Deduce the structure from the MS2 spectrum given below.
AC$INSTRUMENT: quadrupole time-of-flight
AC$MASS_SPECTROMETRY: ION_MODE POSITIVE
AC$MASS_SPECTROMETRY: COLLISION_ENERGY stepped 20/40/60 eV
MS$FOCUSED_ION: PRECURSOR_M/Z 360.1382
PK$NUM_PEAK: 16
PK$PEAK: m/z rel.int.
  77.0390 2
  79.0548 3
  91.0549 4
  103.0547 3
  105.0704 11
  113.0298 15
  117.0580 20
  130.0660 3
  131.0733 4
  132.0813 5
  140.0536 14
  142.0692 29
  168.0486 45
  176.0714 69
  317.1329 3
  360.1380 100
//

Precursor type [M+H]+; M(neutral) = 360.1382 - 1.0073 = 359.1309 Da.
80 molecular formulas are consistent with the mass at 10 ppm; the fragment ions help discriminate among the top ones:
C11H21N9OS2 -0.3 ppm, 100%
C18H21N3O3S +1.6 ppm, 100%
C15H22FN3O4S -1.6 ppm, 100%
C13H22ClN7OS +3.9 ppm, 100%
Same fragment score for C18H21N3O3S and C11H21N9OS2; reported formula C18H21N3O3S (error +1.6 ppm, RDBE 10).
Main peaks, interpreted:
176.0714 C10H10NO2+, loss of C8H12N2OS
168.0486 C8H10NOS+, loss of C10H12N2O2
142.0692 C7H12NS+, loss of C11H10N2O3
140.0536 C7H10NS+, loss of C11H12N2O3
132.0813 C9H10N+, loss of C9H12N2O3S
131.0733 C9H9N+, loss of C9H13N2O3S
117.0580 C8H7N+, loss of C10H15N2O3S
113.0298 C5H7NS+, loss of C13H15N2O3
91.0549 C7H7+, loss of C11H15N3O3S; benzyl/tropylium
The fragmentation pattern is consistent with CCCc1nc(C)c(C(=O)NCc2cccc(N3CCOC3=O)c2)s1, formula C18H21N3O3S.
